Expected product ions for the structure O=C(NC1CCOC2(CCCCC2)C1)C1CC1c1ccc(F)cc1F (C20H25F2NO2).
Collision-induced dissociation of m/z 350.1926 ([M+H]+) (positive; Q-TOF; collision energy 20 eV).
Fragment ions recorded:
high, above 30% of base peak: 153.128, 198.074, 254.099, 350.193
mid, 5-30%: 135.118, 181.047
low, below 5%: 74.061, 107.086, 109.102
